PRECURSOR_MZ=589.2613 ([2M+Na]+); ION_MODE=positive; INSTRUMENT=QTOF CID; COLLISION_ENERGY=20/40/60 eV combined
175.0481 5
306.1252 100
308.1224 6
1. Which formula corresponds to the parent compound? C13H21N3O2S
2. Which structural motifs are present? urea, thioether
3. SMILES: CC(C)c1cc(NC(=O)N2CCSC(C)(C)C2)no1
4. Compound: 2,2-dimethyl-N-[5-(propan-2-yl)-1,2-oxazol-3-yl]thiomorpholine-4-carboxamide
